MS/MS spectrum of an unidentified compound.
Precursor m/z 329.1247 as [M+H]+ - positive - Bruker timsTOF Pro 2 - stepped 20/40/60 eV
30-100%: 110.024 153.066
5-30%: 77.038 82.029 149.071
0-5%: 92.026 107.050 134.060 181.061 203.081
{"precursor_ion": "C16H17N4O4+", "fragments": "153.066 C7H9N2O2+; 149.071 C8H9N2O+; 110.024 C5H4NO2+; 107.050 C7H7O+; 82.029 C4H4NO+; 77.038 C6H5+", "formula": "C16H16N4O4", "rdbe": "11", "groups": "amide; methoxy; benzene ring", "smiles": "COc1cccc(-c2noc(C(C)NC(=O)c3cc(C)no3)n2)c1"}
